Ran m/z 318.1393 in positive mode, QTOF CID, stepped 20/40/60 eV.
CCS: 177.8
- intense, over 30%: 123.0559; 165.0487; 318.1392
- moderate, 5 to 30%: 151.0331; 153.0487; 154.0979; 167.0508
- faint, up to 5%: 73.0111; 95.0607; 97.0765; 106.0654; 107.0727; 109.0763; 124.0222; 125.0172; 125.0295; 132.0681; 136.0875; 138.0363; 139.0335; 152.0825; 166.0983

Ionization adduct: [M+H]+
Identify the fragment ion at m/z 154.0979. C7H12N3O+
Chemical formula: C15H19N5OS
Sum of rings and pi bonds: 9
Please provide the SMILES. Cc1cc(C(=O)N(C)Cc2c(C)nc3sc(C)cn23)n(C)n1
